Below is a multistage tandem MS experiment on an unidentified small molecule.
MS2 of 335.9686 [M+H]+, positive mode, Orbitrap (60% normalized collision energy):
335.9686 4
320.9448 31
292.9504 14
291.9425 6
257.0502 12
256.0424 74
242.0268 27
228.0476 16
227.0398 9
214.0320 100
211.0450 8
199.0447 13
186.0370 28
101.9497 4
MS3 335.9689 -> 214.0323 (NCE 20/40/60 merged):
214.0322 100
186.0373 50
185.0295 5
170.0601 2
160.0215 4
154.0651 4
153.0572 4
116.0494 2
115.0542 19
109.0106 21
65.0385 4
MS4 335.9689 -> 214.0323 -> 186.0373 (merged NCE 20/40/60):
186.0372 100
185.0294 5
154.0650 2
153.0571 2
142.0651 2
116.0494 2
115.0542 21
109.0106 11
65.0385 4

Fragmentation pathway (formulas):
C14H11BrNO2S+ -(C2H3BrO)-> C12H8NOS+ -(CO)-> C11H8NS+
{"formula": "C14H10BrNO2S", "smiles": "COc1cc(-c2nc3ccccc3s2)cc(Br)c1O", "name": "4-(1,3-benzothiazol-2-yl)-2-bromo-6-methoxyphenol"}
